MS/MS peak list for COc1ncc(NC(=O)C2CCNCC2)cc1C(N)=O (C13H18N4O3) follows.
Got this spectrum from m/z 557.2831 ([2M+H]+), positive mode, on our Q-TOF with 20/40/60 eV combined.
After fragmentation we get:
# m/z	norm. int.	label
84.080	3	C5H10N+
110.070	2	C5H8N3+
112.076	32	C6H10NO+
279.146	100	C13H19N4O3+
